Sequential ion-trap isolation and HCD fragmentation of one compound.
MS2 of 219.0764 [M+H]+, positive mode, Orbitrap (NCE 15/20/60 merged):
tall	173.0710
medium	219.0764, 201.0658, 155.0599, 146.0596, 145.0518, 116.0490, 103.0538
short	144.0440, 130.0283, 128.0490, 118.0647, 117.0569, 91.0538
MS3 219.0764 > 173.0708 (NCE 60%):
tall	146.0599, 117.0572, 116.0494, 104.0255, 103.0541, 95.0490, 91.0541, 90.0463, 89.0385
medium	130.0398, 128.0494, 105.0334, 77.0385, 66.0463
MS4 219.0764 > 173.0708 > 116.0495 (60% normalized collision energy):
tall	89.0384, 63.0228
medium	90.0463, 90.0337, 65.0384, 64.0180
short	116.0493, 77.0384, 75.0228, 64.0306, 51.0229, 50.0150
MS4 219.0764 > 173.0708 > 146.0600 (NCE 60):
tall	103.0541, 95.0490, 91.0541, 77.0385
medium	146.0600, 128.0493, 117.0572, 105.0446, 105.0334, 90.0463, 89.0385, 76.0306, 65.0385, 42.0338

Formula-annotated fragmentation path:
C11H11N2O3+ -(CH2O2)-> C10H9N2O+ -(C2H3NO)-> C8H6N+
C11H11N2O3+ -(CH2O2)-> C10H9N2O+ -(CHN)-> C9H8NO+
1. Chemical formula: C11H10N2O3
2. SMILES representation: Cc1nn(CC(=O)O)c(=O)c2ccccc12
